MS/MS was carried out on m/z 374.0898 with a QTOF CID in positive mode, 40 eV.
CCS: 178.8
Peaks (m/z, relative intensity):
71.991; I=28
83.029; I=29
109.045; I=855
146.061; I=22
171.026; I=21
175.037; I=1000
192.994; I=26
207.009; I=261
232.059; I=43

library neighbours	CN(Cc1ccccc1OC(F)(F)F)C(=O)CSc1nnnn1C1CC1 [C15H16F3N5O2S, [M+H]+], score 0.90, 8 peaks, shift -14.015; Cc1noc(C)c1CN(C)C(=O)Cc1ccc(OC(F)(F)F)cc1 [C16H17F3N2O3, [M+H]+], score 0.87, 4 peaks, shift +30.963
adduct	[M+H]+
candidate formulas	C14H14F3N5O2S (+1.3 ppm), C12H21Cl2N3O6 (+4.8 ppm), C20H12FN5S (+7.4 ppm); 135 CHNOPSFCl formulas within 10 ppm
formula	C14H14F3N5O2S
fragments	175.037 C8H6F3O+
smiles	O=C(CSc1nnnn1C1CC1)NCc1ccccc1OC(F)(F)F
